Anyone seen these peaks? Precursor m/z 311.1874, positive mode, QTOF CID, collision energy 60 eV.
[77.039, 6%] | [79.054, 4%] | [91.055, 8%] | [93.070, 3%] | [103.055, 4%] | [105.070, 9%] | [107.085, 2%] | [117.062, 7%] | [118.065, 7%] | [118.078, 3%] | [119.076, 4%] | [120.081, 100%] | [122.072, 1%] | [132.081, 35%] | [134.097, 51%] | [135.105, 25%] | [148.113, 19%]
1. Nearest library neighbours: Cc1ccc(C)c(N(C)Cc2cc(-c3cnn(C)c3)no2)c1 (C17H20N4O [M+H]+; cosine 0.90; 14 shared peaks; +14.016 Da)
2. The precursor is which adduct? [M+H]+
3. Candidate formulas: C15H23FN4O2 (-1.2 ppm), C18H22N4O (+2.5 ppm), C16H32Cl2O (-9.3 ppm); 23 CHNOPSFCl formulas within 10 ppm
4. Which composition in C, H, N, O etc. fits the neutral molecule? C18H22N4O
5. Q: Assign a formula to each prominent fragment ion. 148.113 C10H14N+; 135.105 C9H13N+; 134.097 C9H12N+; 132.081 C9H10N+; 120.081 C8H10N+; 118.065 C8H8N+; 105.070 C8H9+; 91.055 C7H7+
6. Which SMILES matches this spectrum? Cc1ccc(N(C)Cc2cc(-c3cnn(C)c3C)no2)c(C)c1
